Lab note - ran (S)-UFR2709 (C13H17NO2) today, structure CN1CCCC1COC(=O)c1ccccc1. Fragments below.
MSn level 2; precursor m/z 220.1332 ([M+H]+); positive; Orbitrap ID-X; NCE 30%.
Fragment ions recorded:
S [> 30 %] at m/z 98.0963.
M [5–30 %] at m/z 70.0650; 105.0334.
W [≤ 5 %] at m/z 220.1340.
